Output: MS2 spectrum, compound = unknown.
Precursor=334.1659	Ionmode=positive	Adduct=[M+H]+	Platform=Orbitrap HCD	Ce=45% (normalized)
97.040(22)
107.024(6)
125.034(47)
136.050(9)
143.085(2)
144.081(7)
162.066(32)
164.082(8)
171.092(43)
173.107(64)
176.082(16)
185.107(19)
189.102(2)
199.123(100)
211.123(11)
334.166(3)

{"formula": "C19H19N5O", "smiles": "Cc1ccc(-c2cc3n(n2)CCCN(C(=O)c2cnccn2)C3)cc1", "name": "2-[2-(4-METHYLPHENYL)-4H,5H,6H,7H,8H-PYRAZOLO[1,5-A][1,4]DIAZEPINE-5-CARBONYL]PYRAZINE"}
